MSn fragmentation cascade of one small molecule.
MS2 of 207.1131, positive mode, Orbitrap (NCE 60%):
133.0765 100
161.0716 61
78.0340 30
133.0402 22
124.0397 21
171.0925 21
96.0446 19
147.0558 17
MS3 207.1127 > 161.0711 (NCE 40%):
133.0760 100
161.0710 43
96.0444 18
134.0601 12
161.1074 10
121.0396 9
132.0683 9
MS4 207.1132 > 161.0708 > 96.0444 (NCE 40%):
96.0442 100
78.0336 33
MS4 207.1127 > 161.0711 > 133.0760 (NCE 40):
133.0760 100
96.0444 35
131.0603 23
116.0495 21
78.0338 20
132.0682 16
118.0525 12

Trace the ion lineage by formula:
C11H15N2O2+ -(C2H6O)-> C9H9N2O+ -(C4H3N)-> C5H6NO+
C11H15N2O2+ -(C2H6O)-> C9H9N2O+ -(CO)-> C8H9N2+
Adduct	[M+H]+
Formula	C11H14N2O2
Name	2-Piperidinonicotinic acid
Smiles	O=C(O)c1cccnc1N1CCCCC1
